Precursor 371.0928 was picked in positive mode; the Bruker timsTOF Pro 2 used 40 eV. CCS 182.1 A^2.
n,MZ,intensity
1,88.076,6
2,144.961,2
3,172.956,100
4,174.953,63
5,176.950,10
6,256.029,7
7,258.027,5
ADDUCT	[M+H]+
FORMULA	C17H20Cl2N2O3
SMILES	O=C(c1ccc(Cl)cc1Cl)N1CCC(C(=O)N2CCOCC2)CC1
